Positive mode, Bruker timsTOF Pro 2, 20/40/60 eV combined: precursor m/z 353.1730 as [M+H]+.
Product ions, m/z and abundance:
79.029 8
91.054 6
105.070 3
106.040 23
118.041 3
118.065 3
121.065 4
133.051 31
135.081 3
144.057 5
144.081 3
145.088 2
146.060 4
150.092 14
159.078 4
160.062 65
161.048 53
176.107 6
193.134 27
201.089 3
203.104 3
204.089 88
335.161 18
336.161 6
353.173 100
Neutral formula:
C18H20N6O2
Functional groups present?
amide, methoxy, secondary amine, benzene ring, piperazine, pyrimidine
Annotated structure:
n12cccnc1nc(CC(=O)N1CCNC(c3ccccc3OC)C1)n2
